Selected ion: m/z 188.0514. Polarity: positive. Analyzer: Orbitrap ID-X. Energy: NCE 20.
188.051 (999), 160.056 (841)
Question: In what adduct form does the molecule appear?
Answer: [M+H]+
Question: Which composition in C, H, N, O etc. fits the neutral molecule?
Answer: C8H7F2NO2
Question: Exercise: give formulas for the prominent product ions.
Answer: 160.056 C7H8F2NO+
Question: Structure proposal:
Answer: Cc1cc(C(=O)O)ncc1C(F)F
Question: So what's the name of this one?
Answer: 5-(Difluoromethyl)-4-methylpyridine-2-carboxylic acid
